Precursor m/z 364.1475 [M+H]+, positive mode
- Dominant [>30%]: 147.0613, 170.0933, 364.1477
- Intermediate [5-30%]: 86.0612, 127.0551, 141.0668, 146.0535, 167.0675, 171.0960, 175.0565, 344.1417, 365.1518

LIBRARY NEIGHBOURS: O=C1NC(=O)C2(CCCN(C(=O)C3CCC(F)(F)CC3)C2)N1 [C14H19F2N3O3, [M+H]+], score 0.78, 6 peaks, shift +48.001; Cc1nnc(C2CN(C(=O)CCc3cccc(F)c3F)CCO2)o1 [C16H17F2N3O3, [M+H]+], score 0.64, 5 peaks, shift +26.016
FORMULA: C18H19F2N3O3
SMILES: Cc1nnc(C2CN(C(=O)C3CC(F)(c4cccc(F)c4)C3)CCO2)o1
INSTRUMENT: Bruker timsTOF Pro 2
COLLISION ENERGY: 20/40/60 eV combined
CCS: 182.7
